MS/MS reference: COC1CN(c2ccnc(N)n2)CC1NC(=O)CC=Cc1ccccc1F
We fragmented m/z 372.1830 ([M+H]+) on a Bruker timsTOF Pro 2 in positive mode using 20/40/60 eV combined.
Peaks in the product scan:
"质荷比","相对强度"
"94.041","0.03"
"95.048","0.02"
"109.045","0.03"
"111.067","0.02"
"115.055","0.08"
"123.067","0.09"
"133.045","0.04"
"134.062","0.03"
"135.063","0.24"
"144.056","0.05"
"161.083","0.28"
"163.098","0.07"
"178.109","0.02"
"193.109","0.11"
"210.136","0.24"
"372.185","1.00"
Ion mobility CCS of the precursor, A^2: 184.7
